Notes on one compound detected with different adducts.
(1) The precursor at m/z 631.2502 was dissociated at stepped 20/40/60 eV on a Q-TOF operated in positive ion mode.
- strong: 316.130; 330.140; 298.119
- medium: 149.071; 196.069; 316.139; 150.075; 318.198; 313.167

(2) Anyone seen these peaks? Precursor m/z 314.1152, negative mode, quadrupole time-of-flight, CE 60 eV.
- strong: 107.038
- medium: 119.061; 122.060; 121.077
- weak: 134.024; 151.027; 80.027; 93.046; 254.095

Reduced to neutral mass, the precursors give 315.1215 from 631.2502 as [2M+H]+; 315.1225 from 314.1152 as [M-H]-.
Question: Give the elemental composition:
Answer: C16H17N3O4
Question: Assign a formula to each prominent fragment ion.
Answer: from the [2M+H]+ precursor, 316.130 C16H18N3O4+; 298.119 C16H16N3O3+; 149.071 C8H9N2O+
Question: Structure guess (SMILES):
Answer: COc1cc(NC(=O)c2cnn3c2CCCC3)ccc1C(=O)O
